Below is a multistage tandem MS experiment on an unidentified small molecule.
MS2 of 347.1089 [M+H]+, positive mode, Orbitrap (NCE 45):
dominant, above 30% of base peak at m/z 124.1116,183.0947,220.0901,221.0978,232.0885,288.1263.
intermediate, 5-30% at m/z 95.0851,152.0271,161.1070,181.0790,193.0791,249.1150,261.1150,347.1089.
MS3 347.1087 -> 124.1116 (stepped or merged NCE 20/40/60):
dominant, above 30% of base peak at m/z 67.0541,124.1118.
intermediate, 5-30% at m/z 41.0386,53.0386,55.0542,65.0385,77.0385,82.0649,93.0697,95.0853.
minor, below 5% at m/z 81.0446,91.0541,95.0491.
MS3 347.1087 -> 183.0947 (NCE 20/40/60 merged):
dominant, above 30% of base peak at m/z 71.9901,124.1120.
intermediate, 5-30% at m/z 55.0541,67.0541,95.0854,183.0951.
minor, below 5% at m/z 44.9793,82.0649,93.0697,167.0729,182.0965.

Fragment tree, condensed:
C17H20ClN4S+ -(C9H6ClN3S)-> C8H14N+
C17H20ClN4S+ -(C8H5ClN2)-> C9H15N2S+
Suggest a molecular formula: C17H19ClN4S. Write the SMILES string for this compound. CC1CCC2(CC1)C(Nc1cccc(Cl)c1)=NC(=S)N2CC#N.
